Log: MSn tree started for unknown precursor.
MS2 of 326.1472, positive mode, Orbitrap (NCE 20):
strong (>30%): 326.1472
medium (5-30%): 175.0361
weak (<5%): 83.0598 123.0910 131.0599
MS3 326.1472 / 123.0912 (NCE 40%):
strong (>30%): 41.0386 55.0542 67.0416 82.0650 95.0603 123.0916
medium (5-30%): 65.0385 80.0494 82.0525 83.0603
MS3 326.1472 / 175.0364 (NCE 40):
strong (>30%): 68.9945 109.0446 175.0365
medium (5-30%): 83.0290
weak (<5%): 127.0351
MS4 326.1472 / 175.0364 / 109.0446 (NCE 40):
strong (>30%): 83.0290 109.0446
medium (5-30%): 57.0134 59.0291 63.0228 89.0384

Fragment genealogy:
C16H19F3N3O+, minus C9H8F3NO gives C7H11N2+
C16H19F3N3O+, minus C8H13N3 gives C8H6F3O+
{"adduct": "[M+H]+", "formula": "C16H18F3N3O", "name": "2-methyl-1-[(1-{[4-(trifluoromethoxy)phenyl]methyl}azetidin-3-yl)methyl]-1H-imidazole", "smiles": "Cc1nccn1CC1CN(Cc2ccc(OC(F)(F)F)cc2)C1"}
